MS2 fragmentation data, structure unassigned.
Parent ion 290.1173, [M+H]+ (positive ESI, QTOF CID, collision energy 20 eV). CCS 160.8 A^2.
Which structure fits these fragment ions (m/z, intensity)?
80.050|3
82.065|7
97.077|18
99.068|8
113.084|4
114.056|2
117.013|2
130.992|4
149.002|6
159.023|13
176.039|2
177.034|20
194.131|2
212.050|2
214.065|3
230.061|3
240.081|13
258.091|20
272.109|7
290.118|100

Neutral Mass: 289.1096
Precursor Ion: C11H20N3O4S+
Fragments: 272.109 C11H18N3O3S+, 258.091 C10H16N3O3S+, 240.081 C10H14N3O2S+, 159.023 C5H7N2O2S+, 130.992 C3H3N2O2S+, 99.068 C5H9NO+, 97.077 C5H9N2+, 82.065 C5H8N+
Neutral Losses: H2O (water) to 272.109, CH4O (methanol) to 258.091
Formula: C11H19N3O4S
Rdbe: 4
Groups: alcohol, methoxy, sulfonamide, pyrrolidine, pyrazole
Smiles: OCC1CC(OC)CN1S(=O)(=O)c1ccnn1CC
